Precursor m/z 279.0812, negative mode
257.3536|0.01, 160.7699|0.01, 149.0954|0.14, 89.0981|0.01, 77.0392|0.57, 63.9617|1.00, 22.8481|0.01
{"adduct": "[M-H]-", "formula": "C13H16N2O3S", "fragments": "77.0392 C6H5-; 63.9617 O2S-", "smiles": "CC(C)(C)c1ccccc1S(=O)(=O)Nc1ccon1", "instrument": "Bruker timsTOF Pro 2", "collision_energy": "60 eV", "ccs": "160.3"}
